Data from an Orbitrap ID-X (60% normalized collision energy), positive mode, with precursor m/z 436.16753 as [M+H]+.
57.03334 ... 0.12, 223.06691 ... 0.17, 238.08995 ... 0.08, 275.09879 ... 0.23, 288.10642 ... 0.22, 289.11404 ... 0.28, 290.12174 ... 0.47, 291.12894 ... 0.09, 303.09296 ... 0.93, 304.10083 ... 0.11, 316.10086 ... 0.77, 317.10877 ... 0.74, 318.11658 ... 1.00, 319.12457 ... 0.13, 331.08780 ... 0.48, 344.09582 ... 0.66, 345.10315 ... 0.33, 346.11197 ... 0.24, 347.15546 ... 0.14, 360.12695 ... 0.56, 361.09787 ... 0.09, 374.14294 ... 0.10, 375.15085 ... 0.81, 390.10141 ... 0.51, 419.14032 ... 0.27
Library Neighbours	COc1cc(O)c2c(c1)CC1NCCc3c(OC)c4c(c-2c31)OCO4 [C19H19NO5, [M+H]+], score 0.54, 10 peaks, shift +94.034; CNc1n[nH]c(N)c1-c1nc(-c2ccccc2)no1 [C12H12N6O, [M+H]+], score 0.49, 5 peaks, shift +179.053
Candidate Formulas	C24H22FN3O4 (+1.9 ppm), C16H26FN5O6S (+3.4 ppm), C16H33Cl2FN3O3P (-4.2 ppm), C14H28F2N3O8P (+4.7 ppm); 94 CHNOPSFCl formulas within 5 ppm
Formula	C24H22FN3O4
Smiles	C1CC(N)c2c3c(nc4cc(F)c(C)c1c24)-c1cc2c(c(=O)n1C3)COC(=O)C2(O)CC
Name	Exatecan
